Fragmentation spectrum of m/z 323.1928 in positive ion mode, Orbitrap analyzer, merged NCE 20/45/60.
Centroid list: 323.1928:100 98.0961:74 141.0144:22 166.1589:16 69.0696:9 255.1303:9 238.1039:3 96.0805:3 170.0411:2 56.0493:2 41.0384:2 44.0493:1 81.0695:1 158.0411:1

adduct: [M+H]+
formula: C18H24F2N2O
smiles: O=C(NCC1CCN(C2CCCC2)CC1)c1c(F)cccc1F
